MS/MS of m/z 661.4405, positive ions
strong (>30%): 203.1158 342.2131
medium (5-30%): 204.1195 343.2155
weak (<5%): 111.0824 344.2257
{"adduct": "[2M+Na]+", "neutral_mass": "319.2260", "formula": "C18H29N3O2", "fragments": "203.1158 C10H16N2NaO+", "groups": "methoxy; urea; pyridine", "smiles": "COc1c(C)cnc(CN(C)C(=O)NC2CCCCCC2)c1C", "instrument": "Bruker timsTOF Pro 2", "collision_energy": "60 eV", "ccs": "262.2"}
